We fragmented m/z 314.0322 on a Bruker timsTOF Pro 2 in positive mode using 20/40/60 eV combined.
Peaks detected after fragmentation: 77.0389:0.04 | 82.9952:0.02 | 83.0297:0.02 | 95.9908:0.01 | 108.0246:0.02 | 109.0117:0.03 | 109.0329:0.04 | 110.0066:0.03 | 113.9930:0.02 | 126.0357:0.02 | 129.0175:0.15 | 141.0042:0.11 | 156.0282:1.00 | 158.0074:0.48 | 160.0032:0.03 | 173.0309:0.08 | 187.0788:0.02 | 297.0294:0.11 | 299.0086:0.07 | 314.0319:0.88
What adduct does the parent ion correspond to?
[M+H]+
Predicted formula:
C13H12FNO3S2
Tentative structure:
CS(=O)c1ccc(NS(=O)(=O)c2ccccc2)cc1F
